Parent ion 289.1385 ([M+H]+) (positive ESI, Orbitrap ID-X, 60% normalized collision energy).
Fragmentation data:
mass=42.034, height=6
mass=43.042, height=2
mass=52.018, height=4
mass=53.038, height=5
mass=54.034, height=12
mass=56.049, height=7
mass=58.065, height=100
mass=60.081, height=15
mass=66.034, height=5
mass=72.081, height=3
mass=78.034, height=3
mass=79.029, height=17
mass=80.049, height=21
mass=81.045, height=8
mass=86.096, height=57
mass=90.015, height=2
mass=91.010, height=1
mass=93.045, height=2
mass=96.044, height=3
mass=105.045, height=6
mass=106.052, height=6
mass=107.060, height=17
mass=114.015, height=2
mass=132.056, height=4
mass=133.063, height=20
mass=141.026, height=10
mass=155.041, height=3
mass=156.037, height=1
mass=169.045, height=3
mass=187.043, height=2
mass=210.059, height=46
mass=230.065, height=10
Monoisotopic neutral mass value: 288.1310
Any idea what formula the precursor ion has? C11H16F3N6+
Identify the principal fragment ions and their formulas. 210.059 C8H6F2N5+; 86.096 C5H12N+; 58.065 C3H8N+
Looking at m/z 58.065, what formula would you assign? C3H8N+
Loss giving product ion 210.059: C3H10FN
Which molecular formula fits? C11H15F3N6
Rings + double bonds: 6
Functional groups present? tertiary amine; trifluoromethyl
Give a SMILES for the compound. CCN(C)CCNc1ccc2nnc(C(F)(F)F)n2n1
